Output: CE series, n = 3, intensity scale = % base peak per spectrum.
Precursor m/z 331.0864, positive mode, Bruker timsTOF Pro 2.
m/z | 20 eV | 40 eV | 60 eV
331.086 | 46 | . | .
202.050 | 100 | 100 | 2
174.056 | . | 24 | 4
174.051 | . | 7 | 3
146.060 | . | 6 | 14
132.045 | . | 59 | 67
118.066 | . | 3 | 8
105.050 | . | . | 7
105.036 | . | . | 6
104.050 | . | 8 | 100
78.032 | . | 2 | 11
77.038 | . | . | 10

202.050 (C11H8NO3+) dominates at low energy and 104.050 (C7H6N+) at high energy.
1. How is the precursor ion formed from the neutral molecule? [M+H]+
2. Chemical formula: C15H14N4O3S
3. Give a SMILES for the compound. O=C(Nc1nnc(CC)s1)c1cccc(N2C(=O)CCC2=O)c1
4. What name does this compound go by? 3-(2,5-dioxopyrrolidin-1-yl)-N-(5-ethyl-1,3,4-thiadiazol-2-yl)benzamide
